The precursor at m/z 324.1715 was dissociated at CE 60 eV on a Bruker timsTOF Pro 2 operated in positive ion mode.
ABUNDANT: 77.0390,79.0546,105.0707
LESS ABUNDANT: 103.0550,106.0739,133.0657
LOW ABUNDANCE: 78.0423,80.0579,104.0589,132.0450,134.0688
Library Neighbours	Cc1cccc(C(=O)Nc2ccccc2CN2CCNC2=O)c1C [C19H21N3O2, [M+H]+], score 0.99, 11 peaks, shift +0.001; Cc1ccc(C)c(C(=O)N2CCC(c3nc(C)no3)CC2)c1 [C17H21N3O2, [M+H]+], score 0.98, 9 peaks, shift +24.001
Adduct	[M+H]+
Candidate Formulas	C14H24F3N3S (-0.2 ppm), C12H21N9S (+0.5 ppm), C19H21N3O2 (+2.6 ppm); 29 CHNOPSFCl formulas within 10 ppm
Formula	C19H21N3O2
Fragments	133.0657 C9H9O+; 105.0707 C8H9+; 103.0550 C8H7+; 79.0546 C6H7+; 77.0390 C6H5+
Diagnostic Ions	77.0390 = phenyl
Smiles	Cc1ccc(C(=O)Nc2ccccc2CN2CCNC2=O)c(C)c1
